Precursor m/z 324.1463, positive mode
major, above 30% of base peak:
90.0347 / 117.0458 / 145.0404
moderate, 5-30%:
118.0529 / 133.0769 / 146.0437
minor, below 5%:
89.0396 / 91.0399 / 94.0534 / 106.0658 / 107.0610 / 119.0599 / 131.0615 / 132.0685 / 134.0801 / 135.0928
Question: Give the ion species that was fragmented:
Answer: [M+H]+
Question: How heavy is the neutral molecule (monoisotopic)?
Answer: 323.1382
Question: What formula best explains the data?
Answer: C17H17N5O2
Question: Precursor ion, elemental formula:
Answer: C17H18N5O2+
Question: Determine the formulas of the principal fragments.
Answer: 145.0404 C8H5N2O+; 117.0458 C7H5N2+; 90.0347 C6H4N+
Question: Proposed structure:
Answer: O=C(NC1(c2ncccn2)CCOCC1)c1ccc2cccnn12
Question: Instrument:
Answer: Bruker timsTOF Pro 2
Question: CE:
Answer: 60 eV
Question: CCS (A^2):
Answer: 171.8
